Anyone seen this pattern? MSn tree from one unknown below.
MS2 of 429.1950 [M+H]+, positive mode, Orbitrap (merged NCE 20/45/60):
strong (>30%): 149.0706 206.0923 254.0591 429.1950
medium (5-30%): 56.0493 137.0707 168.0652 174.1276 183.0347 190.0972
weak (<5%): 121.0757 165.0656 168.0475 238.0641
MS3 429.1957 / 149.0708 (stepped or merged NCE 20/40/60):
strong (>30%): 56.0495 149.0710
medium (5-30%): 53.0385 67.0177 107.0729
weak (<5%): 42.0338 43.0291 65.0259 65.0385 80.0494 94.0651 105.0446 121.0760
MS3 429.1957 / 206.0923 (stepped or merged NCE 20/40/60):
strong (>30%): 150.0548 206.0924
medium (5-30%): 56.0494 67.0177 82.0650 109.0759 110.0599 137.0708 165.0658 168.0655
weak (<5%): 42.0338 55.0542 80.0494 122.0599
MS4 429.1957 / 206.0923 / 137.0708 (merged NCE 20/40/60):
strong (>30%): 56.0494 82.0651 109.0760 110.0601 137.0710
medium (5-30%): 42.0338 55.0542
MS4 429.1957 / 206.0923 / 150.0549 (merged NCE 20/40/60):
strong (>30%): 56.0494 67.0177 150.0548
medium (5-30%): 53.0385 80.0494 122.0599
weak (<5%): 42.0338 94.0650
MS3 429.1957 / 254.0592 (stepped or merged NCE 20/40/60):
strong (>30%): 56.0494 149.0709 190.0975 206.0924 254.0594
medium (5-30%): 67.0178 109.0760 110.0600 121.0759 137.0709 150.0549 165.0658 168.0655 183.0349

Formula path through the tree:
C22H29N4O3S+, minus C12H17N gives C10H12N3O3S+
Determine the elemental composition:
C22H28N4O3S
Tentative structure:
Cc1nnc(-c2c(S(=O)(=O)N3CCC(Cc4ccccc4)CC3)c(C)n(C)c2C)o1
Identified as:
4-benzyl-1-{[1,2,5-trimethyl-4-(5-methyl-1,3,4-oxadiazol-2-yl)-1H-pyrrol-3-yl]sulfonyl}piperidine
